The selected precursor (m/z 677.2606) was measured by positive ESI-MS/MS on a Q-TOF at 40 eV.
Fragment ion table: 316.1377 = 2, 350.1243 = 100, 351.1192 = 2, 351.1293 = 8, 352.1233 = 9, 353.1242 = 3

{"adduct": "[2M+Na]+", "formula": "C15H22ClN3O3", "fragments": "350.1243 C15H22ClN3NaO3+"}
